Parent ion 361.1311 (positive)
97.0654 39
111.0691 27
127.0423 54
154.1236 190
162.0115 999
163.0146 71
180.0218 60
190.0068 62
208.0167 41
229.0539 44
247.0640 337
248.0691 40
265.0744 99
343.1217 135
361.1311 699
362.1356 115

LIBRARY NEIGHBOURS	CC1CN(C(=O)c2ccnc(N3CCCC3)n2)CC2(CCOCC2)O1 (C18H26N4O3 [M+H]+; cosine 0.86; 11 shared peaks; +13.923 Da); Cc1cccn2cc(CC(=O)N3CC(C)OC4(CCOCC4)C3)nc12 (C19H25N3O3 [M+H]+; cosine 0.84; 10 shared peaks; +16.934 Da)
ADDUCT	[M+H]+
NEUTRAL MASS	360.1241
CANDIDATE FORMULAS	C19H21ClN2O3 (-0.7 ppm), C13H22ClN6O2P (+2.2 ppm), C14H18F6N2O2 (-9.5 ppm); 98 CHNOPSFCl formulas within 10 ppm
FORMULA	C19H21ClN2O3
SMILES	CC1CN(C(=O)c2ccc3ccc(Cl)cc3n2)CC2(CCOCC2)O1
INSTRUMENT	Bruker timsTOF Pro 2
COLLISION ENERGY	20/40/60 eV combined
CCS	188.2
